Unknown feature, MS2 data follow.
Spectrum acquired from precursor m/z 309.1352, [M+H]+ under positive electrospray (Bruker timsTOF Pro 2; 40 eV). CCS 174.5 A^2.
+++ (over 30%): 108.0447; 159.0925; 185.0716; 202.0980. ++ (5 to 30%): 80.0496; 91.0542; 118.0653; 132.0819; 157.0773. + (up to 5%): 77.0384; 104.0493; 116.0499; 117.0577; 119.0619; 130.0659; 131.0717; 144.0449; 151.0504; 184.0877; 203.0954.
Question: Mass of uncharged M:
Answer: 308.1273
Question: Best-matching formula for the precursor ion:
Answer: C17H17N4O2+
Question: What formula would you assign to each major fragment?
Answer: 185.0716 C11H9N2O+, 159.0925 C10H11N2+, 108.0447 C6H6NO+
Question: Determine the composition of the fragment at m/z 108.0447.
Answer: C6H6NO+
Question: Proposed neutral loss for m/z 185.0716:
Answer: C6H8N2O
Question: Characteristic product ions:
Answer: 77.0384 = phenyl
Question: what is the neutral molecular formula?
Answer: C17H16N4O2
Question: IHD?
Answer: 12
Question: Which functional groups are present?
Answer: amide, phenol, benzene ring, pyridine, pyrazole
Question: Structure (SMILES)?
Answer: Cc1cc(C(=O)NCc2ccc(O)nc2)nn1-c1ccccc1
